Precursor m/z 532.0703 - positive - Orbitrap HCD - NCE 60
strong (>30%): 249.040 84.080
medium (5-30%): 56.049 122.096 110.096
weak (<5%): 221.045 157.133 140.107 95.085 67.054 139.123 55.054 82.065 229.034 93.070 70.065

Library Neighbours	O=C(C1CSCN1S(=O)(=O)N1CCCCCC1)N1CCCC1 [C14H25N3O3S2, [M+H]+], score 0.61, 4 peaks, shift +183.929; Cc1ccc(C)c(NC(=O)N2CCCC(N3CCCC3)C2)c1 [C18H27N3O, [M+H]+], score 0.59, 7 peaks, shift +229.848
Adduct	[M+H]+
Neutral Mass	531.0631
Formula	C21H21F3IN3O2
Class	Benzenoids > Benzene and substituted derivatives > Benzoic acids and derivatives
Smiles	O=C(c1ccc(F)c(F)c1Nc1ccc(I)cc1F)N1CC(O)(C2CCCCN2)C1
Name	Cobimetinib
